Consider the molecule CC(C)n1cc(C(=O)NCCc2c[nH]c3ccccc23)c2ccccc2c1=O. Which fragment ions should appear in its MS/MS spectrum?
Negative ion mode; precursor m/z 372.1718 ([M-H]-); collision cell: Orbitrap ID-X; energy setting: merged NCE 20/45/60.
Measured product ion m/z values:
MAJOR:
41.9979 [CNO-]	144.0443 [C9H6NO-]	372.1694 [C23H22N3O2-]
MODERATE:
229.0965 [C13H13N2O2-]
MINOR:
159.0916 [C10H11N2-]	185.0706 [C11H9N2O-]	187.0499 [C10H7N2O2-]	330.1225 [C20H16N3O2-]
